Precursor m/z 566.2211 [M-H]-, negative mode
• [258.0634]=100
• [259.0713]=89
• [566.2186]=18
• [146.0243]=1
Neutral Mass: 567.2282
Candidate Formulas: C32H30FN5O4 (+0.3 ppm), C23H35FN9O3PS (-3.8 ppm), C22H31ClF5N9O (+4.1 ppm); 218 CHNOPSFCl formulas within 5 ppm
Formula: C32H30FN5O4
Smiles: N1(c2ccc(C#N)cc2F)CCN(Cc2ccc(COc3cccc4c3CN(C3CCC(=O)NC3=O)C4=O)cc2)CC1
Name: Mezigdomide
Instrument: Orbitrap ID-X
Collision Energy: NCE 20
